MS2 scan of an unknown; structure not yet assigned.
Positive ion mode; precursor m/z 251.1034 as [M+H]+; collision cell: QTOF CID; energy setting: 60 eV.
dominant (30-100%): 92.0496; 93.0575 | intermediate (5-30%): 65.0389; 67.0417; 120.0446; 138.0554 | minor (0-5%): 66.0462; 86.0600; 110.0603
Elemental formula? C12H14N2O4. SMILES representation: O=C(O)C1COCCN1C(=O)Cc1cccnc1. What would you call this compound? 4-[2-(pyridin-3-yl)acetyl]morpholine-3-carboxylic acid.
